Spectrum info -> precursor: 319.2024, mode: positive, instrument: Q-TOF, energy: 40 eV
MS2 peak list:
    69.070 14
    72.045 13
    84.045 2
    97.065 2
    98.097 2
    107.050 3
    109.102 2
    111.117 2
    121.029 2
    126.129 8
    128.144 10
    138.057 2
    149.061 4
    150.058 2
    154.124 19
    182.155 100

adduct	[M+H]+
formula	C18H26N2O3
smiles	CC1CCCC(C)N(C(=O)CCOc2ccc(C(N)=O)cc2)C1
